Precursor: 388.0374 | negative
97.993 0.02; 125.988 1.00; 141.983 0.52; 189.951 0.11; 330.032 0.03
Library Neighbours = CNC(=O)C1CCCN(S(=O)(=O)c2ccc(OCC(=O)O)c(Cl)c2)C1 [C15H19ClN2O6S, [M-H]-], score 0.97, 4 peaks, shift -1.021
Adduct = [M-H]-
Neutral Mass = 389.0448
Candidate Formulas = C14H16ClN3O6S (-0.4 ppm), C9H19ClF3N3O4S2 (-2.8 ppm), C15H17ClFN3O2S2 (+3.1 ppm); 195 CHNOPSFCl formulas within 10 ppm
Formula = C14H16ClN3O6S
Smiles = O=C(O)COc1ccc(S(=O)(=O)N2CCN3C(=O)NCC3C2)cc1Cl
Instrument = Bruker timsTOF Pro 2
Collision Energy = 60 eV
Ccs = 174.6
